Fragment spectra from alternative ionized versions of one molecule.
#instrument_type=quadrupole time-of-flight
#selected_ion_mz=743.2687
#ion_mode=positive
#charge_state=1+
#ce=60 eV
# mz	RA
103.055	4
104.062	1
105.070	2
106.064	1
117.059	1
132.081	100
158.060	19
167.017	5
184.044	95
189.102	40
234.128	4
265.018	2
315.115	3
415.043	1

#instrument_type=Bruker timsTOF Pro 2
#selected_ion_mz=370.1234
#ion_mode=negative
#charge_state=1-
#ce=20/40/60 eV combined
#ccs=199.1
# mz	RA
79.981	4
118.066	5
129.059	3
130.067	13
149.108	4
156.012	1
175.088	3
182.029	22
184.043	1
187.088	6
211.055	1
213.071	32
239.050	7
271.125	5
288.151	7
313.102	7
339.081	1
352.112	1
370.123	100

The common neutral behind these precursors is 371.1307 from 743.2687 as [2M+H]+; 371.1307 from 370.1234 as [M-H]-.
Question: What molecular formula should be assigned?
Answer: C19H21N3O3S
Question: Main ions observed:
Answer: from the [2M+H]+ precursor, 189.102 C11H13N2O+; 184.044 C8H10NO2S+; 158.060 C10H8NO+; 132.081 C9H10N+; 103.055 C8H7+
Question: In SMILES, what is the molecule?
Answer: Cc1ccc2cc(C(=O)N(C)C(C)c3cccc(S(N)(=O)=O)c3)[nH]c2c1
